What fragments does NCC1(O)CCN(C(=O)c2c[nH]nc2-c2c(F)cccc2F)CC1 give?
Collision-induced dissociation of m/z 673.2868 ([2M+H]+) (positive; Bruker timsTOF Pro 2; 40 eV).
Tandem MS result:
{"data": {"96.0807": [3, "C6H10N+"],"113.1074": [6, "C6H13N2+"],"131.1187": [13, "C6H15N2O+"],"319.1369": [72, "C16H17F2N4O+"],"337.1471": [100, "C16H19F2N4O2+"]}}
Collision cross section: 244.4
